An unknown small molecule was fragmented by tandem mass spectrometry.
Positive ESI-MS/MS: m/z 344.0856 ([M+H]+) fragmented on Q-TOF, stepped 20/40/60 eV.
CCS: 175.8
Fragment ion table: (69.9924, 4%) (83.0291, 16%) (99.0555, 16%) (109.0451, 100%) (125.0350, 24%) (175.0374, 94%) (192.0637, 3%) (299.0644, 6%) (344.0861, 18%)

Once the [M+H]+ adduct is accounted for, M = 344.0856 - 1.0073 = 343.0783 Da.
Taking C14H12F3N3O4 from the 91 candidates at 10 ppm (+1.0 ppm error, RDBE 9).
Diagnostic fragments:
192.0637 C8H9F3NO+, loss of C6H4N2O3
175.0374 C8H6F3O+, loss of C6H7N3O3
125.0350 C5H5N2O2+, loss of C9H8F3NO2
99.0555 C4H7N2O+, loss of C10H6F3NO3
69.9924 C2NO2+, loss of C12H13F3N2O2
Fragment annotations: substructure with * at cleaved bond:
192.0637 *NCc1ccccc1OC(F)(F)F
175.0374 *Cc1ccccc1OC(F)(F)F
125.0350 *C(=O)Nc1cc(C)on1
99.0555 *Nc1cc(C)on1
Structure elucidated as Cc1cc(NC(=O)C(=O)NCc2ccccc2OC(F)(F)F)no1; its formula is C14H12F3N3O4.
